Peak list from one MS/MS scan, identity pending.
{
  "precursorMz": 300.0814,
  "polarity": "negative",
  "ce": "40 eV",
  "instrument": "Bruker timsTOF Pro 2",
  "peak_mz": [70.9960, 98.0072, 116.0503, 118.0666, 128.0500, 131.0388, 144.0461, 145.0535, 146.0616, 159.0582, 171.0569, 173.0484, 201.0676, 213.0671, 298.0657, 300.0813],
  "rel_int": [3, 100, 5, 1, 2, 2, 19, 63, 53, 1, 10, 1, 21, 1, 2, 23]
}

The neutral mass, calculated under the [M-H]- assumption, is 300.0814 + 1.0073 = 301.0887 Da.
Of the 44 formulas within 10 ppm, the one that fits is C15H15N3O2S (+0.6 ppm, RDBE 10).
My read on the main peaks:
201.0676 C11H9N2O2-, loss of C4H5NS
146.0616 C9H8NO-, loss of C6H6N2OS
145.0535 C9H7NO-, loss of C6H7N2OS
144.0461 C9H6NO-, loss of C6H8N2OS
98.0072 C4H4NS-, loss of C11H10N2O2
Likely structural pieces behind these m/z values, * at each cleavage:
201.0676 *CNC(=O)c1ccc2c(c1)CCC(=O)N2
146.0616 *c1ccc2c(c1)CCC(=O)N2
145.0535 *c1ccc2c(c1)CCC(=O)N2
144.0461 *c1ccc2c(c1)CCC(=O)N2
Conclusion: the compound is O=C1CCc2cc(C(=O)NCc3nc(C)cs3)ccc2N1, formula C15H15N3O2S.
